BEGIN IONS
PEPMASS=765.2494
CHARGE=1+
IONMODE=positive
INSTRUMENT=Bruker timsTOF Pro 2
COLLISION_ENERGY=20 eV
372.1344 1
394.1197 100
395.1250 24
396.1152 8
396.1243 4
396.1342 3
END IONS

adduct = [2M+Na]+
neutral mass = 371.1304
formula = C19H21N3O3S
precursor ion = C38H42N6NaO6S2+
fragments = 394.1197 C19H21N3NaO3S+
